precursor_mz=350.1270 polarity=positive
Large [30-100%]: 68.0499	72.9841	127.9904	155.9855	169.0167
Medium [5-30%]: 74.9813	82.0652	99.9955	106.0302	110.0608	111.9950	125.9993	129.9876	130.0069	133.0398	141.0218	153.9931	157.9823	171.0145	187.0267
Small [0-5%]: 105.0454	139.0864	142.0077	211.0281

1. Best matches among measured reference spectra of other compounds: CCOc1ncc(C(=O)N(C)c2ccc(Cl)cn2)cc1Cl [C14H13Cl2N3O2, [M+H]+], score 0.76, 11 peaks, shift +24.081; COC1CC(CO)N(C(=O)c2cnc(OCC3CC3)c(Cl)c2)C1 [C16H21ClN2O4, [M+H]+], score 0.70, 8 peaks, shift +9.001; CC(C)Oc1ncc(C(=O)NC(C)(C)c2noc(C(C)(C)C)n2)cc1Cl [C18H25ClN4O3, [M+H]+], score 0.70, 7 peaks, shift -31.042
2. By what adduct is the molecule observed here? [M+H]+
3. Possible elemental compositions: C17H20ClN3O3 (+1.2 ppm), C14H21ClFN3O4 (-2.1 ppm), C13H26Cl2FNO4 (-7.4 ppm); 80 CHNOPSFCl formulas within 10 ppm
4. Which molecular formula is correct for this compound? C17H20ClN3O3
5. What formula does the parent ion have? C17H21ClN3O3+
6. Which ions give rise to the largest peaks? 169.0167 C7H6ClN2O+, 155.9855 C6H3ClNO2+, 127.9904 C5H3ClNO+
7. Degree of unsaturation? 9
8. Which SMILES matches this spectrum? Cc1noc(C)c1CN(C)C(=O)c1cnc(OCC2CC2)c(Cl)c1
9. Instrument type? Bruker timsTOF Pro 2
10. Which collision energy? 60 eV
11. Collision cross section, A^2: 186.2
